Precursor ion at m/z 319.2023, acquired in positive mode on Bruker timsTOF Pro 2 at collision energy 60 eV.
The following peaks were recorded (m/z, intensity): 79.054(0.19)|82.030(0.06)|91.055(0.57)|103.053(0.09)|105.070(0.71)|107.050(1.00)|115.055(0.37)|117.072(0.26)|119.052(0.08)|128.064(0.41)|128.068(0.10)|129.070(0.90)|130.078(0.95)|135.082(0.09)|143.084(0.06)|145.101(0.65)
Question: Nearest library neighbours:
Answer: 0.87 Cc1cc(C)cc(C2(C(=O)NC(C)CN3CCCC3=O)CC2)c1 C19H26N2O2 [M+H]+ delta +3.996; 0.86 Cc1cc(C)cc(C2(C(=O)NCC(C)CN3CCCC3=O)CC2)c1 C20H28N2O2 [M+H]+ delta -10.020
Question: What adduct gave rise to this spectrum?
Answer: [M+H]+
Question: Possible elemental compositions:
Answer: C18H26N2O3 (+2.1 ppm), C16H23FN6 (-5.7 ppm), C13H26F4N2O2 (+6.2 ppm), C18H26F4 (-6.4 ppm); 17 CHNOPSFCl formulas within 10 ppm
Question: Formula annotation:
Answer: C18H26N2O3
Question: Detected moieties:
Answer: amide; alcohol; benzene ring
Question: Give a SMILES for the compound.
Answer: Cc1ccccc1C1CC(NC(=O)C(CO)NC(=O)C(C)C)C1
